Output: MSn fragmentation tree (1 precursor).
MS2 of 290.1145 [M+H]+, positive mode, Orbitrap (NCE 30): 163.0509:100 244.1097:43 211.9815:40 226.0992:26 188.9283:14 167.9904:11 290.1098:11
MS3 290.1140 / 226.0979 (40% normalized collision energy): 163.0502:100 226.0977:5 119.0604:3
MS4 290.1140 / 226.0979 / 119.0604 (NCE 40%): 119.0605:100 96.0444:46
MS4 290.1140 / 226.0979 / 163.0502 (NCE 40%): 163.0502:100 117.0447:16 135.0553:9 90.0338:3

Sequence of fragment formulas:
C14H16N3O4+, minus CH4O3 gives C13H12N3O+, minus C6H5NO gives C7H7N2+
Question: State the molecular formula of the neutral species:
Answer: C14H15N3O4
Question: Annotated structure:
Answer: O=C(NC1(C(=O)O)CCOCC1)c1cn2ccccc2n1
